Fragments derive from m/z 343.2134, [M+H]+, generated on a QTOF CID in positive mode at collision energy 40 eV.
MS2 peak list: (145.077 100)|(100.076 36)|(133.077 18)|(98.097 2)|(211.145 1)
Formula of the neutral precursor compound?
C19H26N4O2
What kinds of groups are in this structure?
amide, tertiary amine, pyridine, piperidine, morpholine, imidazole
Canonical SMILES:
Cc1nc2ccccn2c1CN1CCCCC1C(=O)N1CCOCC1
